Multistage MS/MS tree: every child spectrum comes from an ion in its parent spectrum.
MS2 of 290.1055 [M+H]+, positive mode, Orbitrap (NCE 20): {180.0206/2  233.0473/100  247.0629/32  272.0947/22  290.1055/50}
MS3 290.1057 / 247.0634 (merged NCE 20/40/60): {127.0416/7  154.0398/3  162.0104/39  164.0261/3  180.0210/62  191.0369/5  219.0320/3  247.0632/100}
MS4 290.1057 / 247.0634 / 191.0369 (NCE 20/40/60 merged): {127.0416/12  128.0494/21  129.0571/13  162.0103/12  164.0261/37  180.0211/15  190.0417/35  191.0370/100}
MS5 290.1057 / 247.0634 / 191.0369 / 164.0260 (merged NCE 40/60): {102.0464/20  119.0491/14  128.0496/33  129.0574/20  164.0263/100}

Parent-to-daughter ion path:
C15H17ClN3O+, minus C2H5N gives C13H12ClN2O+, minus C3H4O gives C10H8ClN2+, minus CHN gives C9H7ClN+
Formula	C15H16ClN3O
Smiles	CN1CCN(C(=O)c2cc(Cl)c3ccccc3n2)CC1
